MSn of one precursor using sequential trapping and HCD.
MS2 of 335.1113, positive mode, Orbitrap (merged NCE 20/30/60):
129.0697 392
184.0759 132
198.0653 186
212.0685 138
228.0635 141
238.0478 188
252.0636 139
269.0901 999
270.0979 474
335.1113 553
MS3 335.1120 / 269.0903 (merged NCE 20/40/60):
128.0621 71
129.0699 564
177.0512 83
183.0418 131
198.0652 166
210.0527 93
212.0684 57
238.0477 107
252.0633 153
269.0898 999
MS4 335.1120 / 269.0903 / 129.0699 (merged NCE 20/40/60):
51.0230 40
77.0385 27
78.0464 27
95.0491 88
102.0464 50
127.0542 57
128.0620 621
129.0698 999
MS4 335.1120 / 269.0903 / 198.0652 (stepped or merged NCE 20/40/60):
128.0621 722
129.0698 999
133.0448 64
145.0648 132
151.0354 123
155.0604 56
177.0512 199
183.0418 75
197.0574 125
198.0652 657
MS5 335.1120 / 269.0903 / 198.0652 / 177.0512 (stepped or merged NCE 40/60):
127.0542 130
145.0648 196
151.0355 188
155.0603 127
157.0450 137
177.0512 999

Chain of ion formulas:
C16H14F3N4O+, minus C3H2N2 gives C13H12F3N2O+
What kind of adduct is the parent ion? [M+H]+. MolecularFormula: C16H13F3N4O. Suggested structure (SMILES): Cc1nn(C)c2c1C(c1ccc(C(F)(F)F)cc1)C(C#N)=C(N)O2. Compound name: BQU57.
